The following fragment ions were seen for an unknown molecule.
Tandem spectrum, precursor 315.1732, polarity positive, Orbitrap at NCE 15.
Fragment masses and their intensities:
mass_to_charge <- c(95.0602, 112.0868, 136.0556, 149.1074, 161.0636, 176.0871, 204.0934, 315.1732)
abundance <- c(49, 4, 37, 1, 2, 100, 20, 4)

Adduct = [M+H]+
Formula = C16H19FN6
Smiles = Cc1c(C(C)NCc2cnn(C)c2)nnn1-c1ccc(F)cc1
